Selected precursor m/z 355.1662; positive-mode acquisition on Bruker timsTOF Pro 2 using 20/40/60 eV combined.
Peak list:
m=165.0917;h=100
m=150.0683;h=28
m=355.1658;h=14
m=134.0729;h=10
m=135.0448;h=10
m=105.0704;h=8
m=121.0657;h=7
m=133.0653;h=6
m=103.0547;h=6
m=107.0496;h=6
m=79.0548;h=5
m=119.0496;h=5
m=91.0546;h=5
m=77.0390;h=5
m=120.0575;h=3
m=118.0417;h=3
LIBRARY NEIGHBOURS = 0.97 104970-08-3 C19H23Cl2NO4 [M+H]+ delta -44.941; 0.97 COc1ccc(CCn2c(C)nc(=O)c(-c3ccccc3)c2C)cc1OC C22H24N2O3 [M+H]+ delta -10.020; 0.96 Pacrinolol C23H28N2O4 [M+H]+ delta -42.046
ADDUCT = [M+H]+
NEUTRAL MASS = 354.1580
FORMULA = C20H22N2O4
FRAGMENTS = 165.0917 C10H13O2+; 150.0683 C9H10O2+; 134.0729 C9H10O+
GROUPS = amide, methoxy, nitrile, benzene ring
SMILES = COc1ccc(CCN(C)C(=O)COc2cccc(C#N)c2)cc1OC
